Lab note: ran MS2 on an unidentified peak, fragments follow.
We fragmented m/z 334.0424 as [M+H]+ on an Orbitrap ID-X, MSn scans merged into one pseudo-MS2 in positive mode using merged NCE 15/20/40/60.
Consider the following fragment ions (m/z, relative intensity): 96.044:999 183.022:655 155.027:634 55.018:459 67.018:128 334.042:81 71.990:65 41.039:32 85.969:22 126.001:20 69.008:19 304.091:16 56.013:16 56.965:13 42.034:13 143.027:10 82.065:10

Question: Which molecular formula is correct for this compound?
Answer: C13H11N5O2S2
Question: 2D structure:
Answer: Cc1cc(=O)nc(SCC(=O)Nc2cccc3nsnc23)[nH]1
